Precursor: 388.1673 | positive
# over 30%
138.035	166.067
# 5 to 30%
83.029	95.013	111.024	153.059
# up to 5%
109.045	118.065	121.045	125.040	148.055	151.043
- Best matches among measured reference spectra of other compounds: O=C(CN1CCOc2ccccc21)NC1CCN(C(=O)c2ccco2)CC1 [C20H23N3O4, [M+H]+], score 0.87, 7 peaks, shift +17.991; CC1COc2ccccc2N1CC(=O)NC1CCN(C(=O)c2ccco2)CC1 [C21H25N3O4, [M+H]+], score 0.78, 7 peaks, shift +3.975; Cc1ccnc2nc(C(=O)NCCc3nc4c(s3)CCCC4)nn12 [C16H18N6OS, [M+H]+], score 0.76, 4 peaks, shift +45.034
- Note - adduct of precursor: [M+H]+
- Candidate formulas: C22H26ClNO3 (-0.3 ppm), C20H22FN3O4 (+1.5 ppm), C15H28F2NO6P (-5.7 ppm), C13H27FN3O7P (+7.6 ppm), C17H24ClF2N5O (-9.6 ppm); 96 CHNOPSFCl formulas within 10 ppm
- Elemental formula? C20H22FN3O4
- Predicted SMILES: O=C(CN1CCOc2cc(F)ccc21)NC1CCN(C(=O)c2ccco2)CC1
- Instrument: Bruker timsTOF Pro 2
- Collision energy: 60 eV
- CCS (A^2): 182.7
